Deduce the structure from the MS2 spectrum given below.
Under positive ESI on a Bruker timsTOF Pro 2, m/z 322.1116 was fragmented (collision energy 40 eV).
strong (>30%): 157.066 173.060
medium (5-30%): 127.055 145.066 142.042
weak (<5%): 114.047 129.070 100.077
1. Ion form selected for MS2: [M+H]+
2. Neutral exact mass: 321.1035
3. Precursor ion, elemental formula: C16H20NO4S+
4. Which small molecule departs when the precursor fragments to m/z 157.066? C5H11NO3S
5. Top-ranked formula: C16H19NO4S
6. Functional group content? alcohol, methoxy, sulfonamide, benzene ring, pyrrolidine
7. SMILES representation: COc1ccc(S(=O)(=O)N2CCC(CO)C2)c2ccccc12
